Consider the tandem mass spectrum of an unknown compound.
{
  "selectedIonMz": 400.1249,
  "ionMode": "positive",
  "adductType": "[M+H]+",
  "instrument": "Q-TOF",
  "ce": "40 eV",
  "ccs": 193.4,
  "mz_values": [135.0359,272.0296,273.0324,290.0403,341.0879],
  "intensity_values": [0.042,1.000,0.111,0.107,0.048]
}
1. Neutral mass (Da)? 399.1165
2. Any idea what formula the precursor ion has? C19H19FN5O2S+
3. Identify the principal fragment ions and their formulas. 341.0879 C17H14FN4OS+; 272.0296 C13H7FN3OS+
4. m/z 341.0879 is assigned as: C17H14FN4OS+
5. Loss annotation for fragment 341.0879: C2H5NO
6. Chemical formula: C19H18FN5O2S
7. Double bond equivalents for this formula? 13
8. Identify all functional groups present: amide; benzene ring; pyrrolidine; thiophene; aryl fluoride
9. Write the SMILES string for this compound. CNC(=O)C1CCCN1C(=O)c1nc(-c2cccs2)n(-c2ccc(F)cc2)n1
10. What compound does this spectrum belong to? (2S)-1-[1-(4-fluorophenyl)-5-(thiophen-2-yl)-1H-1,2,4-triazole-3-carbonyl]-N-methylpyrrolidine-2-carboxamide
